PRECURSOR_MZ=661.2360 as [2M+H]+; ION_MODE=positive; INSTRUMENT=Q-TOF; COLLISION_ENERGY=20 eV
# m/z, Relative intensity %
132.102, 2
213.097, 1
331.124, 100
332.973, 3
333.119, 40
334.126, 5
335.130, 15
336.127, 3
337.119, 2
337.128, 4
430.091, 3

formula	C15H20ClFN2O3
smiles	CC1CN(C(=O)NC(C)c2c(F)cccc2Cl)CC(CO)O1
